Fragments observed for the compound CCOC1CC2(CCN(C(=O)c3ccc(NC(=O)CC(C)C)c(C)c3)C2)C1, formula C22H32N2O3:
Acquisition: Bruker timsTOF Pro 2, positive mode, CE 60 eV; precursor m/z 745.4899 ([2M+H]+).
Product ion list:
373.2496 = 100 C22H33N2O3+ | 218.1181 = 52 C13H16NO2+ | 327.2079 = 25 C20H27N2O2+ | 134.0607 = 13 C8H8NO+
CCS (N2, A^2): 287.4
